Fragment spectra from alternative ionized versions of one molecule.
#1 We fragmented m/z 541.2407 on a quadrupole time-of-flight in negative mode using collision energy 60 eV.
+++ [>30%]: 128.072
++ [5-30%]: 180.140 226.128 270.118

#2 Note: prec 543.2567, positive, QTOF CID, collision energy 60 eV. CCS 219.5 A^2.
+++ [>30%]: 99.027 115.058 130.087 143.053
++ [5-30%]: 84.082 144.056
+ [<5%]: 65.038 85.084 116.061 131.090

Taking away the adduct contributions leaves 271.1240 from 541.2407 as [2M-H]-, 271.1247 from 543.2567 as [2M+H]+.
- what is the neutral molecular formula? C13H21NO3S
- Annotate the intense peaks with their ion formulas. from the [2M-H]- precursor, 270.118 C13H20NO3S-; 226.128 C12H20NOS-; 180.140 C11H18NO-; 128.072 C6H10NO2-
- Compound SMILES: O=C(O)C1CCCCN1C(=O)CC1CCSCC1
- What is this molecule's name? 1-[2-(thian-4-yl)acetyl]piperidine-2-carboxylic acid
